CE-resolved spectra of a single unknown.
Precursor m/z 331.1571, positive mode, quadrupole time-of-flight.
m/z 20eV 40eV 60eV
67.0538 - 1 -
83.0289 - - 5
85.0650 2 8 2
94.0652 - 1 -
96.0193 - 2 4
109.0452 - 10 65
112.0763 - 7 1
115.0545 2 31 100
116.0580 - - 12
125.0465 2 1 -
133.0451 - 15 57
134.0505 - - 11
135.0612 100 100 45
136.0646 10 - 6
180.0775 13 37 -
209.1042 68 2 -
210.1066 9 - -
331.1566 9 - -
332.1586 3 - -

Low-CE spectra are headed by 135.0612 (C9H8F+); high-CE spectra are headed by 115.0545 (C9H7+).
What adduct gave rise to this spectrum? [M+H]+. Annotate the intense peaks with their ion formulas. 209.1042 C9H13N4O2+; 180.0775 C8H10N3O2+; 135.0612 C9H8F+; 133.0451 C9H6F+; 115.0545 C9H7+; 109.0452 C7H6F+. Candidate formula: C17H19FN4O2. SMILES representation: N1(C(=O)c2cn(CC3(C)COC3)nn2)CCC1c1ccccc1F.
